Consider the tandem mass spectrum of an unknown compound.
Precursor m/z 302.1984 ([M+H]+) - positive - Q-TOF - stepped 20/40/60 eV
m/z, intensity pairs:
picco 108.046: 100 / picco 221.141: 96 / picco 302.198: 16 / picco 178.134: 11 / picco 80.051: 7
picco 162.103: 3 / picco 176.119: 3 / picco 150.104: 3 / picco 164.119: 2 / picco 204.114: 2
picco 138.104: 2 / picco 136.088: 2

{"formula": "C16H23N5O", "smiles": "CC(C)c1nc(C2CCCCN2C(=O)c2cccn2C)n[nH]1"}
